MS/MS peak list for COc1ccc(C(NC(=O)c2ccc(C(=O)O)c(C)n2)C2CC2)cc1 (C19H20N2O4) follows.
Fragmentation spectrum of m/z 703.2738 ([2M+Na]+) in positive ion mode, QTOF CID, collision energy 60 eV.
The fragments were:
Large:
161.0963 [C11H13O+]	363.1313 [C19H20N2NaO4+]
Medium:
103.0568	131.0849 [C10H11+]	133.0643 [C9H9O+]
Small:
107.0482 [C7H7O+]	119.0494 [C8H7O+]	121.0659 [C8H9O+]	129.0672	146.0794
Collision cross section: 268.9
